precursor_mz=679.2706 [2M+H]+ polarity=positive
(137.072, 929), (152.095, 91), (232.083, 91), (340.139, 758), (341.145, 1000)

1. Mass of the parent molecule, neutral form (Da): 339.1331
2. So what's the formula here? C17H17N5O3
3. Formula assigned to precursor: C34H35N10O6+
4. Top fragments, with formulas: 340.139 C17H18N5O3+, 137.072 C7H9N2O+
5. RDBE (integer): 12
6. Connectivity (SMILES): c1c(NC(=O)CCn2cc(C)cn2)cccc1-n1ccc(C(=O)O)n1
7. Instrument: Bruker timsTOF Pro 2
8. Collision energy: 40 eV
